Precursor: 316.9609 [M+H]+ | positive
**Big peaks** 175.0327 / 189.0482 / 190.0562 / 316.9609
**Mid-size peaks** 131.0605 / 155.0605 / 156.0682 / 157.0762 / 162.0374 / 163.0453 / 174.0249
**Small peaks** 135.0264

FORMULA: C10H9IN2S
FRAGMENTS: 190.0562 C10H10N2S+; 189.0482 C10H9N2S+; 175.0327 C9H7N2S+; 174.0249 C9H6N2S+
SMILES: Cc1sc(C)c(-c2ccncn2)c1I
INSTRUMENT: Orbitrap ID-X
COLLISION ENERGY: merged NCE 20/45/60
